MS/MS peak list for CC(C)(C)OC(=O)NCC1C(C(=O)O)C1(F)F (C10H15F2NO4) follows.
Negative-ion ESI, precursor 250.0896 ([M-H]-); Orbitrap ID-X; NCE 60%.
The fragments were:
Faint (<5%)	178.0054
Moderate (5-30%)	64.0186,73.0652 [C4H9O-],84.0248 [C4H3FN-],112.0198
Intense (>30%)	41.9980 [CNO-],57.0340 [C3H5O-]
